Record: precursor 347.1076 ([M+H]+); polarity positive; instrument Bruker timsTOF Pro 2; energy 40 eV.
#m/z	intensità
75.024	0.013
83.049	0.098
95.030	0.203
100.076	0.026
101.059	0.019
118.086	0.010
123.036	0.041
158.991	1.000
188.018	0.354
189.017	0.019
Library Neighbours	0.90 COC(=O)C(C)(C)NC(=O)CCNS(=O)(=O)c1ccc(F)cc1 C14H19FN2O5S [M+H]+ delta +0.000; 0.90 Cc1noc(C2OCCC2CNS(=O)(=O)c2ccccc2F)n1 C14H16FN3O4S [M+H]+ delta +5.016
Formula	C14H19FN2O5S
Fragments	188.018 C7H7FNO2S+, 158.991 C6H4FO2S+, 95.030 C6H4F+
Smiles	CC(NC(=O)CCNS(=O)(=O)c1ccc(F)cc1)C(C)C(=O)O
